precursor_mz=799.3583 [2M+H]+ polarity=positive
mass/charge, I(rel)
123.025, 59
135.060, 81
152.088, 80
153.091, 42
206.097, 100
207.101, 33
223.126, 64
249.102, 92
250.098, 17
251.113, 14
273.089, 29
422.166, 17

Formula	C22H23F2N3O2
Smiles	Fc1cccc(C2CC2NC(=O)NC2CCN(C(=O)c3ccccc3F)CC2)c1
Name	1-[1-(2-fluorobenzoyl)piperidin-4-yl]-3-[2-(3-fluorophenyl)cyclopropyl]urea
Instrument	Bruker timsTOF Pro 2
Collision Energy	60 eV
Ccs	272.9
